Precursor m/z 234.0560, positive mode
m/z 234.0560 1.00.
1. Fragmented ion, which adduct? [M+H]+
2. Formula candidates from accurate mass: C9H13Cl2N3 (+0.3 ppm), C12H8FNO3 (-0.4 ppm), C10H10F3NS (+0.5 ppm), C7H9ClFN5O (+3.3 ppm), C15H7NO2 (+4.5 ppm); 10 CHNOPSFCl formulas within 5 ppm
3. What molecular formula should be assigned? C12H8FNO3
4. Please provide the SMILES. O=C(O)c1ccc(Oc2ccccc2F)nc1
5. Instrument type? Orbitrap ID-X
6. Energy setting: 20% (normalized)
